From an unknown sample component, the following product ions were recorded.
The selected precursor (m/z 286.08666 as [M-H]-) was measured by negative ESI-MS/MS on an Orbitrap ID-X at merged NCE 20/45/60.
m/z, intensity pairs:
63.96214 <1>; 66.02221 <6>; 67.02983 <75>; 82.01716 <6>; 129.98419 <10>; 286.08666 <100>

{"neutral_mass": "287.0940", "precursor_ion": "C11H16N3O4S-", "fragments": "129.98419 C3H2N2O2S-, 67.02983 C3H3N2-, 66.02221 C3H2N2-", "formula": "C11H17N3O4S", "rdbe": "5", "smiles": "O=S(=O)(NC1CCOC2(CCOC2)C1)c1cn[nH]c1"}
